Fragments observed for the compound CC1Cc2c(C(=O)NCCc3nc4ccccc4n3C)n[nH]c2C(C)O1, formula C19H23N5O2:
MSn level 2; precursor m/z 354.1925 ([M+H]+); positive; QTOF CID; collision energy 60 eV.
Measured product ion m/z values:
m/z	relative abundance	Ion
92.050	0.06	C6H6N+
119.061	0.07	C7H7N2+
131.061	0.10	C8H7N2+
135.056	0.13	C7H7N2O+
144.069	0.05	C9H8N2+
147.093	0.09	C9H11N2+
159.092	1.00	C10H11N2+
179.083	0.07	C9H11N2O2+
Ion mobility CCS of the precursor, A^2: 190.3
